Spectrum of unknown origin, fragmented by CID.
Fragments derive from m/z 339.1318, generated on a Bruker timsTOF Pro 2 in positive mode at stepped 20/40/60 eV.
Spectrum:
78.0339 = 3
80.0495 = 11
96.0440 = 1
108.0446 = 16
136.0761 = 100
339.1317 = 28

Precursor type [M+Na]+; M(neutral) = 339.1318 - 22.9892 = 316.1426 Da.
Formula: C17H20N2O4, +0.9 ppm, RDBE 9 (one of 47 candidates at 10 ppm).
Formulas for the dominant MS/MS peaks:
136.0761 C8H10NO+, loss of C9H10NNaO3
108.0446 C6H6NO+, loss of C11H14NNaO3
80.0495 C5H6N+, loss of C12H14NNaO4
Portions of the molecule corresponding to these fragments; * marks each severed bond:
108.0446 *Cn1ccccc1=O
It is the C17H20N2O4 compound drawn as O=C(OCCCn1ccccc1=O)c1noc2c1CCCCC2.
